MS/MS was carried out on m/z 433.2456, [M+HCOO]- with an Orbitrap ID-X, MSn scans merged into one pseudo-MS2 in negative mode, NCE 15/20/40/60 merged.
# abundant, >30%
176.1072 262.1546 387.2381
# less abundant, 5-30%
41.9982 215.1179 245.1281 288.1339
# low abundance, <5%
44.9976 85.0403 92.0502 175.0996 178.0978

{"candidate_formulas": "C21H32N4O3 (-0.1 ppm), C16H32F4N4O2 (+3.2 ppm), C14H29FN10O2 (+3.9 ppm), C11H33FN10O2S (-4.8 ppm); 20 CHNOPSFCl formulas within 5 ppm", "formula": "C21H32N4O3", "smiles": "c1cc(C(=O)NCCNC(=O)NC2CCCCC2)ccc1NC(=O)C(C)(C)C"}
